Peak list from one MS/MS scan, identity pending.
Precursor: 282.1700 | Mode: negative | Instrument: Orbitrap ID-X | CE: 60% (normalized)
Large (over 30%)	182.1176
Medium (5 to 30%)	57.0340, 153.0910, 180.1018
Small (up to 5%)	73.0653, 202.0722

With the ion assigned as [M-H]-, the free molecule has mass 282.1700 + 1.0073 = 283.1773.
Entry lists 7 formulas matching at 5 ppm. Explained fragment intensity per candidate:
C9H26N5O3P -0.2 ppm, 91%
C8H22FN7O3 +1.6 ppm, 97%
C15H25NO4 -3.8 ppm, 97%
Candidate C15H25NO4 preferred (-3.8 ppm, RDBE 4); candidates such as C8H22FN7O3 achieve the same coverage only with more heteroatom kinds.
Main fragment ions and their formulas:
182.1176 C10H16NO2-, loss of a Boc group, as isobutene + CO2 (C5H8O2)
180.1018 C10H14NO2-, loss of C5H10O2
153.0910 C9H13O2-, loss of C6H11NO2
73.0653 C4H9O-, loss of C11H15NO3
57.0340 C3H5O-, loss of C12H19NO3
Pretty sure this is CC(C)(C)OC(=O)N1CC2(CCC(CC(=O)O)CC2)C1 - formula checks out as C15H25NO4.
